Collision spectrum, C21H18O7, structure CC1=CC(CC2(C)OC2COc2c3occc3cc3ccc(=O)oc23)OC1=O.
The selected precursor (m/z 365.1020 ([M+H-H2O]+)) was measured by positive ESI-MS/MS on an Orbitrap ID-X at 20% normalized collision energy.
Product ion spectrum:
M/Z        rel. int.
107.0854   6
109.0644   3
117.0697   2
121.0648   2
135.0804   24
136.0879   2
145.0648   24
146.0726   4
163.0753   100
164.0829   4
203.0341   53
215.0349   3
347.0919   16
365.1028   3
